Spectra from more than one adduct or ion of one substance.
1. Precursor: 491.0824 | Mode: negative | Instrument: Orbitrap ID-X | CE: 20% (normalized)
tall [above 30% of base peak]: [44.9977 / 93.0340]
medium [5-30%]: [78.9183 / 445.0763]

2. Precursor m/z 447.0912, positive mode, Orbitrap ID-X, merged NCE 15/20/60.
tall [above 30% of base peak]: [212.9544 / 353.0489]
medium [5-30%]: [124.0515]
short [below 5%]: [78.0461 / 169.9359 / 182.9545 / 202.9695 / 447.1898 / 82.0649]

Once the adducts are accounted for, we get 446.0842 from 491.0824 as [M+HCOO]-; 446.0839 from 447.0912 as [M+H]+.
1. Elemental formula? C21H23BrN2O4
2. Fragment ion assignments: from the [M+H]+ precursor, 353.0489 C15H18BrN2O3+; 212.9544 C8H6BrO2+; 124.0515 C7H8O2+; 78.0461 C6H6+
3. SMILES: C1(CNC(=O)c2cc(OC)ccc2Br)CCN(C(=O)Oc2ccccc2)CC1
